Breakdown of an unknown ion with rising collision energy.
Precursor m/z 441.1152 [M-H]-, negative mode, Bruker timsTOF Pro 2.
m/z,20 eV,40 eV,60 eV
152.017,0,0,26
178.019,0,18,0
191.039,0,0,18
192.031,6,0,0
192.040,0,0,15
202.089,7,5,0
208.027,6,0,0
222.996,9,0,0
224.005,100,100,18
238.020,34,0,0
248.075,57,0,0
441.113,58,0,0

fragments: 248.075 C13H14NO2S-; 238.020 C10H9ClN3S-; 224.005 C9H7ClN3S-; 178.019 C8H5ClN3-
formula: C22H23ClN4O2S
smiles: COc1ccc(C(NC(=O)CSc2nnc(-c3ccc(Cl)cc3)n2C)C2CC2)cc1
